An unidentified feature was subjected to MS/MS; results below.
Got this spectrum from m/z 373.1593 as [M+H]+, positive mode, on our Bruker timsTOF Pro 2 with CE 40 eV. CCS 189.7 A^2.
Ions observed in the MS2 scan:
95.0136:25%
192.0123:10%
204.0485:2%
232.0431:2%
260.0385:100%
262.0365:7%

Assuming [M+H]+, what neutral mass results? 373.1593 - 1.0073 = 372.1520 Da.
Taking C20H24N2O3S from the 92 candidates at 10 ppm (+3.4 ppm error, RDBE 10).
Candidate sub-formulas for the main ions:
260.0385 C13H10NO3S+, loss of C7H15N
192.0123 C9H6NO2S+, loss of C11H19NO
95.0136 C5H3O2+, loss of C15H22N2OS
For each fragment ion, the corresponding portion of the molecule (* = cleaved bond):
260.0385 *C(=O)c1c(NC(=O)c2ccco2)sc2c1CCC2
192.0123 *C(=O)Nc1sc2c(c1C(*)=O)CCC2
95.0136 *C(=O)c1ccco1
Pretty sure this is CC1(C)CN(C(=O)c2c(NC(=O)c3ccco3)sc3c2CCC3)C1(C)C - formula checks out as C20H24N2O3S.
